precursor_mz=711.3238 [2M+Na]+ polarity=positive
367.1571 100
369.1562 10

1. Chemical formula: C18H24N4OS
2. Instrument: Bruker timsTOF Pro 2
3. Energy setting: 40 eV
4. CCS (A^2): 273.4
